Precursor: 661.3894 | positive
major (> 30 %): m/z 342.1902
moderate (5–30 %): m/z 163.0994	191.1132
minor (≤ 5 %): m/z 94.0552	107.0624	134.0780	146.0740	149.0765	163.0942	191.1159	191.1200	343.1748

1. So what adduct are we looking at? [2M+Na]+
2. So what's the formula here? C16H25N5O2
3. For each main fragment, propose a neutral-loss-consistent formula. 342.1902 C16H25N5NaO2+; 163.0994 C8H11N4+
4. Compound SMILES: C(CCNC(=O)N1CCCN(C(=O)C2CC2)CC1)n1cccn1
5. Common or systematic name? 4-cyclopropanecarbonyl-N-[3-(1H-pyrazol-1-yl)propyl]-1,4-diazepane-1-carboxamide
6. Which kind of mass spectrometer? Bruker timsTOF Pro 2
7. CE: 60 eV
8. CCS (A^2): 251.9
